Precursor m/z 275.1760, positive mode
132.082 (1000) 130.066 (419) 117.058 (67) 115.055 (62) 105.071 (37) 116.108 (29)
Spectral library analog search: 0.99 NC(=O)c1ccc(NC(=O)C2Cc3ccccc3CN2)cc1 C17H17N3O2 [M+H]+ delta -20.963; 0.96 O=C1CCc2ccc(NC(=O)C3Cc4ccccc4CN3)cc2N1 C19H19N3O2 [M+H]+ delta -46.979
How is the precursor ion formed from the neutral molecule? [M+H]+
Which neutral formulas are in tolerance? C9H22N8S (-0.3 ppm), C13H23FN2O3 (-2.0 ppm), C16H22N2O2 (+2.2 ppm), C14H27O3P (-3.9 ppm), C15H27ClO2 (-4.5 ppm); 8 CHNOPSFCl formulas within 10 ppm
Molecular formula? C16H22N2O2
Precursor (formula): C16H23N2O2+
Anyone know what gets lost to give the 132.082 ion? C7H13NO2
Calculate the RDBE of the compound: 7
Assigned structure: CN(C(=O)C1Cc2ccccc2CN1)C1CCOCC1
MS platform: Bruker timsTOF Pro 2
Energy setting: 40 eV
CCS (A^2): 167.9
